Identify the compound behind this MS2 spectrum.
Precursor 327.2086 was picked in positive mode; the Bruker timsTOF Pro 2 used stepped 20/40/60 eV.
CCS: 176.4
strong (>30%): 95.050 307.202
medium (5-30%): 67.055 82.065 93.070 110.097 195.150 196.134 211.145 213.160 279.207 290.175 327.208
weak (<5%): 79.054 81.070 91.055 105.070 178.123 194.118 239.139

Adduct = [M+H]+
Formula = C17H27FN2O3
Smiles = NC(=O)C1CCOC1CC1CCN(C(=O)C2(F)CCCC2)CC1
